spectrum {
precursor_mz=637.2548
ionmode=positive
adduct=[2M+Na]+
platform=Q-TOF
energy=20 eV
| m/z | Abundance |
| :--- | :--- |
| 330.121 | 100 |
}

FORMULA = C18H17N3O2
FRAGMENTS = 330.121 C18H17N3NaO2+
